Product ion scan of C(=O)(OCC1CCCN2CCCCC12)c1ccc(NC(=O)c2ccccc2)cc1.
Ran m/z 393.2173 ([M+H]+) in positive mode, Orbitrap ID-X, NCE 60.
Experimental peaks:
m/e, intensity, assignment
56.0494, 0.04, C3H6N+
58.0651, 0.04, C3H8N+
67.0541, 0.05, C5H7+
70.0650, 0.05, C4H8N+
79.0541, 0.04, C6H7+
84.0807, 0.11, C5H10N+
93.0698, 0.05, C7H9+
95.0490, 0.04, C6H7O+
96.0807, 0.06, C6H10N+
98.0963, 0.26, C6H12N+
105.0334, 1.00, C7H5O+
110.0963, 0.06, C7H12N+
121.0283, 0.53, C7H5O2+
124.1120, 0.11, C8H14N+
152.1432, 0.94, C10H18N+
224.0706, 0.23, C14H10NO2+
